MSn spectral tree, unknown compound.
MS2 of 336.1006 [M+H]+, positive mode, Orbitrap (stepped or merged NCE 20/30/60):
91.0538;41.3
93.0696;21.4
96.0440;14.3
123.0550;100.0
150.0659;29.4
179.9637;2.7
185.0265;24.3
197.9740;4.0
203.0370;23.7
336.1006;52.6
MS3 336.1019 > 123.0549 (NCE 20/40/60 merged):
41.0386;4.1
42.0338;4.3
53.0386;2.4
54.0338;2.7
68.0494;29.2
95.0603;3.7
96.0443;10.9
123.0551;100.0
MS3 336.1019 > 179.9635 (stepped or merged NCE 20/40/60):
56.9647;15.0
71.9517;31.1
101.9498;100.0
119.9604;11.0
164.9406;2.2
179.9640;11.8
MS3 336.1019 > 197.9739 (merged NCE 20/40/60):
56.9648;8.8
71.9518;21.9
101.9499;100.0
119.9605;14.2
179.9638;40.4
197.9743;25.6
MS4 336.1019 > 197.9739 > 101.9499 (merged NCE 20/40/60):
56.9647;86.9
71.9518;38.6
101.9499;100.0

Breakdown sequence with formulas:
C15H18N3O4S+ -(C9H11NO3S)-> C6H7N2O+
formula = C15H17N3O4S
smiles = COc1ccc(C)cc1S(=O)(=O)N1CCc2nc[nH]c(=O)c2C1
